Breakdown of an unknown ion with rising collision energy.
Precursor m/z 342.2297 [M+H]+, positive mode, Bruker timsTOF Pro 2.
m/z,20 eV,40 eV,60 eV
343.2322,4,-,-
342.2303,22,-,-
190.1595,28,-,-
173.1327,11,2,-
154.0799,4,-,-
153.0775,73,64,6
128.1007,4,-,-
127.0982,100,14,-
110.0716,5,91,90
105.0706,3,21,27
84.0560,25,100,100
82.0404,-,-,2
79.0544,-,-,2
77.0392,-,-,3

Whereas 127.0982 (C5H11N4+) is the most intense fragment under gentle conditions, 84.0560 (C3H6N3+) prevails under harsh ones.
FORMULA: C19H27N5O
SMILES: Cc1cccc(C2(CNC(=O)NC(C)c3nncn3C)CCCC2)c1
